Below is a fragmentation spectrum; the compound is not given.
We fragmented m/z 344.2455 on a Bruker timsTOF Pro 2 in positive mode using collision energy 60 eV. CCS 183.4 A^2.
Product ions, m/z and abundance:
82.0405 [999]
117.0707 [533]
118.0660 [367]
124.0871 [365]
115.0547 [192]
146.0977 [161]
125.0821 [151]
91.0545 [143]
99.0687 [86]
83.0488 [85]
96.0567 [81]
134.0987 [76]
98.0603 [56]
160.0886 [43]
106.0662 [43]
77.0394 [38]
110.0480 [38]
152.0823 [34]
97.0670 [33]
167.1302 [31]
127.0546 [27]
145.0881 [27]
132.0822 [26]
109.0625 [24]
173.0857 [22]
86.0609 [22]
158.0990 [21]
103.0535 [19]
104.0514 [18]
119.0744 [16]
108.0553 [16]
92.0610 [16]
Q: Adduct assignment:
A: [M+H]+
Q: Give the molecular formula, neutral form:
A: C19H29N5O
Q: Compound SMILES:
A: CC(C)n1ncnc1CN(C)CC1OCCN(C)C1c1ccccc1
Q: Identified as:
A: methyl({[(2S,3S)-4-methyl-3-phenylmorpholin-2-yl]methyl}){[1-(propan-2-yl)-1H-1,2,4-triazol-5-yl]methyl}amine
